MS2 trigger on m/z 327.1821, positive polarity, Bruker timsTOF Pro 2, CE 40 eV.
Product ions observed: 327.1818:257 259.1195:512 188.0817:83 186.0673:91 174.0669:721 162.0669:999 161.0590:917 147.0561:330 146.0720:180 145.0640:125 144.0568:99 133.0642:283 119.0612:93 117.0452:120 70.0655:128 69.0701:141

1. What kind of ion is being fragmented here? [M+H]+
2. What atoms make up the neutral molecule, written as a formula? C18H22N4O2
3. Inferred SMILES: CC(C1CC1)N(C(=O)COc1cccc(-n2cncn2)c1)C1CC1
4. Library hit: N-cyclopropyl-N-(1-cyclopropylethyl)-2-[3-(1H-1,2,4-triazol-1-yl)phenoxy]acetamide
